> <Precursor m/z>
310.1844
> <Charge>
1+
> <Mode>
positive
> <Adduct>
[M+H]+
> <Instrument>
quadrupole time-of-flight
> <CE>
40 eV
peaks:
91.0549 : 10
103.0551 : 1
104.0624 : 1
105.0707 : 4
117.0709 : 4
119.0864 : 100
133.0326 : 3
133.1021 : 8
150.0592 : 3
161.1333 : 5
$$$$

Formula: C17H27NO2S
Smiles: O=S1(=O)CCCC(NCC(C)(C)c2ccc(CC)cc2)C1
Name: 3-{[2-(4-ethylphenyl)-2-methylpropyl]amino}-1lambda6-thiane-1,1-dione
